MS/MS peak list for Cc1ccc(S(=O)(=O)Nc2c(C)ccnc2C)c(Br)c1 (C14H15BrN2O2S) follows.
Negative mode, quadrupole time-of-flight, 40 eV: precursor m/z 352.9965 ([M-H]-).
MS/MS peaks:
78.919:999 120.068:76 121.076:111 142.881:317 232.928:141 352.995:60
CCS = 166.7
